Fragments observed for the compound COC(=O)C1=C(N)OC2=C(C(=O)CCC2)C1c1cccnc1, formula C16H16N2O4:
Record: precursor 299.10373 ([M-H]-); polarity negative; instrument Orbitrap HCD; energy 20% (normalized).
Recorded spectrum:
65.99792[10.0] (C3NO-)
98.02411[100.0] (C4H4NO2-)
111.04450[50.4] (C6H7O2-)
